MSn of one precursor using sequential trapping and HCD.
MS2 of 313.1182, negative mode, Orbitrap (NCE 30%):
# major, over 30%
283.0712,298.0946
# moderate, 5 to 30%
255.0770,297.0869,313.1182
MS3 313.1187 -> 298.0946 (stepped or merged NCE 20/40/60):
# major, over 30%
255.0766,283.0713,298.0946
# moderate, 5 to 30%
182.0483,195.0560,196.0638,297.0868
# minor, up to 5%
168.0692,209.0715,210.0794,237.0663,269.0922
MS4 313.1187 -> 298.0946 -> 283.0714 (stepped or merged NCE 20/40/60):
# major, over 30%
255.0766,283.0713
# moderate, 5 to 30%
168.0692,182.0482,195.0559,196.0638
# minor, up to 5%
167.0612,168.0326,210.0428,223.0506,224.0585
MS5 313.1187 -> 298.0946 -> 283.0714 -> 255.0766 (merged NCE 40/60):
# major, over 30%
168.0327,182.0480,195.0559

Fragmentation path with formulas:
C17H17N2O4- -(CH3)-> C16H14N2O4- -(CH3)-> C15H11N2O4- -(CO)-> C14H11N2O3-
1. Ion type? [M-H]-
2. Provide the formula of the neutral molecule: C17H18N2O4
3. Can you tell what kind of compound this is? Indoles and derivatives / Pyridoindoles
4. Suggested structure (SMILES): c1c(OC)c(OC)cc2c1[nH]c1cnc(C(=O)OC)c(CC)c12
5. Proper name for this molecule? DMCM
